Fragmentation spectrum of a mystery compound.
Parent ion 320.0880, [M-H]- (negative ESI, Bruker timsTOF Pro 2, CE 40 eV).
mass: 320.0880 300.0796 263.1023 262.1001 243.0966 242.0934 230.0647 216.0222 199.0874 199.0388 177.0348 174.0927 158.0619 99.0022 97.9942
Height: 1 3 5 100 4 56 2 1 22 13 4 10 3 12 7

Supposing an [M-H]- ion, M works out to 320.0880 + 1.0073 = 321.0953 Da.
There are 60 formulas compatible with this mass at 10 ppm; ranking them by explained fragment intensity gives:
C15H16FN3O2S +1.7 ppm, 98%
C10H17ClFN7S +4.4 ppm, 98%
C7H12F5N7O2 -6.2 ppm, 97%
Candidates C15H16FN3O2S and C10H17ClFN7S share identical fragment coverage; final call C15H16FN3O2S (+1.7 ppm, RDBE 9).
Peak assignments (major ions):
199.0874 C12H11N2O-, loss of C3H4FNOS
174.0927 C11H12NO-, loss of C4H3FN2OS
99.0022 C3H3N2S-, loss of C12H12FNO2
97.9942 C3H2N2S-, loss of C12H13FNO2
Cleaved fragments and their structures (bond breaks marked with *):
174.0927 *c1ccc(NC(=O)CC(C)C)c(*)c1
99.0022 *Nc1nccs1
97.9942 *Nc1nccs1
Annotation: CC(C)CC(=O)Nc1ccc(C(=O)Nc2nccs2)cc1F, C15H16FN3O2S
